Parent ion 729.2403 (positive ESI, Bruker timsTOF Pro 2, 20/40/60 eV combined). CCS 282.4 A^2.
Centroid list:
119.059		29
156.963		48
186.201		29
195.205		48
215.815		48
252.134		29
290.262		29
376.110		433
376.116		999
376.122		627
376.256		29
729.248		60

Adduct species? [2M+Na]+. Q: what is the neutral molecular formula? C20H19NO5. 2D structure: O=C(O)COc1ccc(C(=O)N2CCC3(C2)OCc2ccccc23)cc1.
